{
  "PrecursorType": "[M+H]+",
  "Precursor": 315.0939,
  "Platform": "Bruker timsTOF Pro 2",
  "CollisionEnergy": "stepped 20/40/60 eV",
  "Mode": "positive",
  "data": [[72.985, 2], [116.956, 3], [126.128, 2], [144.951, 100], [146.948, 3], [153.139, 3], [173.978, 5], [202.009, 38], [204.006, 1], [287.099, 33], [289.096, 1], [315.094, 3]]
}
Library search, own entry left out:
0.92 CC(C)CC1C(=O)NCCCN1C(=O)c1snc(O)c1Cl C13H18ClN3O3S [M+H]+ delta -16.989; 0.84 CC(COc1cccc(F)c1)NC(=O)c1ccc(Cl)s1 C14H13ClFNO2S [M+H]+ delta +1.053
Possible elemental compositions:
C7H10F4N8O2 (+1.1 ppm), C7H19ClN8S2 (+1.2 ppm), C14H19ClN2O2S (+3.3 ppm), C20H11FN2O (+3.4 ppm), C17H15FN2OS (-7.3 ppm); 67 CHNOPSFCl formulas within 10 ppm
Molecular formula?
C14H19ClN2O2S
Can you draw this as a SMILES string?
CC(C)CC1C(=O)NCCCN1C(=O)c1cc(Cl)cs1
